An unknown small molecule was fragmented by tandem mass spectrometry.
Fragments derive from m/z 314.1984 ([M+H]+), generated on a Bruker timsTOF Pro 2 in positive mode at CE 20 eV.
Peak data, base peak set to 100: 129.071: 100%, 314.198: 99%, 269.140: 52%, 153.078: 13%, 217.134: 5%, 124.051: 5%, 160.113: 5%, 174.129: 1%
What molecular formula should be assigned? C17H23N5O. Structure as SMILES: CCn1nncc1C(=O)NCC1(N(C)C)Cc2ccccc2C1.
